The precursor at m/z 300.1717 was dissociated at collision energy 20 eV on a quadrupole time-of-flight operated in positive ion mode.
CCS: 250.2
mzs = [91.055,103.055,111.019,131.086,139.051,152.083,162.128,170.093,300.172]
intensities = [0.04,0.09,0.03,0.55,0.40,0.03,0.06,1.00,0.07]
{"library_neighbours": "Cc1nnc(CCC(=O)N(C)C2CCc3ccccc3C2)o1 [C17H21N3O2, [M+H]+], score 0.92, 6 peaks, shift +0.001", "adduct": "[M+H]+", "formula": "C17H21N3O2", "smiles": "c1(C(=O)N(C)CC2(c3ccccc3)CC2)cc(OCC)[nH]n1", "name": "5-ethoxy-N-methyl-N-[(1-phenylcyclopropyl)methyl]-1H-pyrazole-3-carboxamide"}
